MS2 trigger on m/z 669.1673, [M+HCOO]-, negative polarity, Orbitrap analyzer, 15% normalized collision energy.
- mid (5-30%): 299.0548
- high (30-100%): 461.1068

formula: C28H32O16
fragments: 461.1068 C22H21O11-, 299.0548 C16H11O6-
class: Phenylpropanoids and polyketides > Flavonoids > Flavonoid glycosides
np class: Shikimates and Phenylpropanoids / Flavonoids / Flavonols
smiles: COc1cc(O)c2c(=O)c(OC3OC(CO)C(O)C(O)C3O)c(-c3ccc(OC4OC(CO)C(O)C(O)C4O)cc3)oc2c1
name: Complanatuside
main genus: Astragalus
